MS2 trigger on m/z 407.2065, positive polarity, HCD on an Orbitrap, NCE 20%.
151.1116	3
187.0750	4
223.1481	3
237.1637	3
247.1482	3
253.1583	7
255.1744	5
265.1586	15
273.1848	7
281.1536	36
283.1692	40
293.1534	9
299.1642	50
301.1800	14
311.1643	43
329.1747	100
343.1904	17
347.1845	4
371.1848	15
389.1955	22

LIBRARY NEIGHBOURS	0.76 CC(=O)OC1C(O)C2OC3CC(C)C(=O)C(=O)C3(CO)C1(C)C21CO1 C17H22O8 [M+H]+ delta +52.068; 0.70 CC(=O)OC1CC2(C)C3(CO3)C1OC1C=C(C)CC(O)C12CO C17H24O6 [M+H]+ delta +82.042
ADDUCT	[M+H]+
FORMULA	C22H30O7
NEUTRAL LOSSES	H2O (water) to 389.1955; H4O2 (two waters) to 371.1848
NP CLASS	Terpenoids; Diterpenoids
SMILES	C=C1C(=O)C23C(O)C1CCC2C12COC3(O)C(O)C1C(C)(C)CCC2OC(C)=O
NAME	Lasiokaurin
MAIN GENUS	Isodon
